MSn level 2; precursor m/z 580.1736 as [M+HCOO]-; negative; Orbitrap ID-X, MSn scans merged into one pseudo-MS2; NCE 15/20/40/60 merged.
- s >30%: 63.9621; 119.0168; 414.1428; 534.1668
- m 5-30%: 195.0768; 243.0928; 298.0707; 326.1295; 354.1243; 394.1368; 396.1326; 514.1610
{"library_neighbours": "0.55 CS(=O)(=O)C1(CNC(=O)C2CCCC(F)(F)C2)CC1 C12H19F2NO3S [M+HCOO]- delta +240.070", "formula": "C23H29F4N3O5S", "smiles": "CCC(NC(=O)C(CS(=O)(=O)CC1CC1)NC(c1ccc(F)cc1)C(F)(F)F)C(=O)C(=O)NC1CC1"}
